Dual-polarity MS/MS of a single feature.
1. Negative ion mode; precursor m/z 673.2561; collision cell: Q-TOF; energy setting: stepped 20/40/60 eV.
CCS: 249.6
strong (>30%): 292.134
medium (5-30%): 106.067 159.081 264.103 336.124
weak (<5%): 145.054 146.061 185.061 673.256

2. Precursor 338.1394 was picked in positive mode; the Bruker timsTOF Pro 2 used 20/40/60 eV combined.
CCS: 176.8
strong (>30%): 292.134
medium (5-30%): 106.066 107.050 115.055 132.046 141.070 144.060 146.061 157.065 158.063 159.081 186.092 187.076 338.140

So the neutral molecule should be 337.1317 from 673.2561 as [2M-H]-; 337.1321 from 338.1394 as [M+H]+.
1. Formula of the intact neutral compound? C20H19NO4
2. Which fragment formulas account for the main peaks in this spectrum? from the [2M-H]- precursor, 336.124 C20H18NO4-, 292.134 C19H18NO2-, 264.103 C17H14NO2-, 159.081 C11H11O-, 106.067 C7H8N-
3. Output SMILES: O=C(O)Cc1cccc(NC(=O)C2CC23CCOc2ccccc23)c1
